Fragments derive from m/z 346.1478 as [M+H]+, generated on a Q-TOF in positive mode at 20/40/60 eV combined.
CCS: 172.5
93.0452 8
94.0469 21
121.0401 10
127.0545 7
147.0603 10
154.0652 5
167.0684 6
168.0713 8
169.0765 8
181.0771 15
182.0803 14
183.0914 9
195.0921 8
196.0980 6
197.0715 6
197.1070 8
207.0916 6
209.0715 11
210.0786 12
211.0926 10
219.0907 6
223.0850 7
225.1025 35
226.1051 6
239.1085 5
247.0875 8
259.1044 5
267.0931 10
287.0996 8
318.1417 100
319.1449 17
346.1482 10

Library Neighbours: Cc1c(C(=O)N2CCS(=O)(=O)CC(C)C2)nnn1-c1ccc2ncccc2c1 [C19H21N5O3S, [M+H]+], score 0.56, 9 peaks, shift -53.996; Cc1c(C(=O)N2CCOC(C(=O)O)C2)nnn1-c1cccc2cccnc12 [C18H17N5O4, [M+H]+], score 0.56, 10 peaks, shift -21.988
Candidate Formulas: C11H25ClFN5O2S (+1.1 ppm), C17H17F2N5O (+1.2 ppm), C11H20ClN9O2 (-6.7 ppm), C15H25ClN3O2P (+9.4 ppm); 59 CHNOPSFCl formulas within 10 ppm
Formula: C17H17F2N5O
Smiles: c1(CCC(C(F)F)N(C)C(=O)c2ccn3nnnc3c2)ccccc1
